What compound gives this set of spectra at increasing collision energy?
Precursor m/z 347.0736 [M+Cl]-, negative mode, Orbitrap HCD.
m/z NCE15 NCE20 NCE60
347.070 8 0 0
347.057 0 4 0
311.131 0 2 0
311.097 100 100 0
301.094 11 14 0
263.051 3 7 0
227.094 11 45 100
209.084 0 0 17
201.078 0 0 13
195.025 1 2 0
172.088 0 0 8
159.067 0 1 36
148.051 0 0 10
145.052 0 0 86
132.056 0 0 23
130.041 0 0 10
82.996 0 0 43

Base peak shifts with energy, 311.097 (C16H15N4OS-) first, then 227.094 (C12H11N4O-) at the top of the ramp.
fragments: 311.097 C16H15N4OS-; 227.094 C12H11N4O-; 209.084 C12H9N4-; 201.078 C10H9N4O-; 159.067 C8H7N4-; 145.052 C7H5N4-; 132.056 C7H6N3-; 82.996 C4H3S-
formula: C16H16N4OS
smiles: OC(CNc1ncnc2ncccc12)(c1cccs1)C1CC1
